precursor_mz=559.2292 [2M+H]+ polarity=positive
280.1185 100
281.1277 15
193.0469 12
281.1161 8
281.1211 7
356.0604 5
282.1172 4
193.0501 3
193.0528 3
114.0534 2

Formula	C14H17NO5
Fragments	280.1185 C14H18NO5+
Groups	amide, methoxy, benzene ring, morpholine
Smiles	COc1cc(C(=O)N2CCOCC2)cc2c1OCCO2
Instrument	Bruker timsTOF Pro 2
Collision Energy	40 eV
Ccs	226.3
